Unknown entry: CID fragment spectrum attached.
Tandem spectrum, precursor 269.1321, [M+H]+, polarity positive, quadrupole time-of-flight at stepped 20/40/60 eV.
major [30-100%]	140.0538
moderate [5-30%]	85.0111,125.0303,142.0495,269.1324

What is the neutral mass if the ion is [M+H]+? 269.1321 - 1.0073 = 268.1248 Da.
Neutral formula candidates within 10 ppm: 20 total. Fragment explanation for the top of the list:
C13H20N2O2S +1.0 ppm, 96%
C10H18F2N2O4 +5.1 ppm, 96%
C10H19ClF2N4 -6.7 ppm, 86%
C15H18F2O2 -9.9 ppm, 10%
Tie-break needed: C13H20N2O2S = C10H18F2N2O4 on fragment coverage. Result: C13H20N2O2S (+1.0 ppm, RDBE 5).
Working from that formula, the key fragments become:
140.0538 C7H10NS+, loss of C6H11NO2
125.0303 C6H7NS+, loss of C7H14NO2
Substructure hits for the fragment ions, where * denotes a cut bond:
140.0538 *C(C)c1csc(CC)n1
Hence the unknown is CCc1nc(C(C)NC(=O)C2(O)CCCC2)cs1, corresponding to C13H20N2O2S.
